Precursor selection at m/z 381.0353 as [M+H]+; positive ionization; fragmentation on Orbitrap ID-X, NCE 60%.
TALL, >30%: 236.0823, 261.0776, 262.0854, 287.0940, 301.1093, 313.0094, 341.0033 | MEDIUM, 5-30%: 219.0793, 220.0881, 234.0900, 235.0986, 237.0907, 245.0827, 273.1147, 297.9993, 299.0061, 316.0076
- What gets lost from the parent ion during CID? BrH (hydrogen bromide) to 301.1093
- what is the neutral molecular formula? C18H13BrN4O
- Suggested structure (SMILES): CC#CC(=O)Nc1ccc2ncnc(Nc3cccc(Br)c3)c2c1
